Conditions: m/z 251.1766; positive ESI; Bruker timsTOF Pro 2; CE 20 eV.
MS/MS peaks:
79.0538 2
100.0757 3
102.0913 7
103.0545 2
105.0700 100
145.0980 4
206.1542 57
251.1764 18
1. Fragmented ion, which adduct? [M+H]+
2. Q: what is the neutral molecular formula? C14H22N2O2
3. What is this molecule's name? 2-[(2-methoxyethyl)[(3-methylphenyl)methyl]amino]propanamide
4. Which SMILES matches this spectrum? c1ccc(CN(CCOC)C(C)C(N)=O)cc1C
